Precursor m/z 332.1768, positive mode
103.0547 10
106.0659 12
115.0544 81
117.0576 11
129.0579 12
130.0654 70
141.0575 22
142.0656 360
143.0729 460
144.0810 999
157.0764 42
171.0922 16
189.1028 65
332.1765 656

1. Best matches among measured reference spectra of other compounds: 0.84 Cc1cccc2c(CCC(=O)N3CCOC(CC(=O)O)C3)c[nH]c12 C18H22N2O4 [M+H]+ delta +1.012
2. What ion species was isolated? [M+H]+
3. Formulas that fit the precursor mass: C18H22FN3O2 (-0.2 ppm), C21H21N3O (+3.2 ppm), C11H27FN3O5P (+6.9 ppm), C8H26ClN9OS (+7.8 ppm), C10H23F2N5O5 (+8.4 ppm); 34 CHNOPSFCl formulas within 10 ppm
4. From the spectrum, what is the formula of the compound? C21H21N3O
5. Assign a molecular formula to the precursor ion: C21H22N3O+
6. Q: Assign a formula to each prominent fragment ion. 144.0810 C10H10N+; 143.0729 C10H9N+; 142.0656 C10H8N+
7. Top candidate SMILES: CN(Cc1cccc2cnccc12)C1CCN(c2ccccc2)C1=O
8. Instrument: Bruker timsTOF Pro 2
9. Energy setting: 20/40/60 eV combined
10. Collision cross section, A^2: 184.6
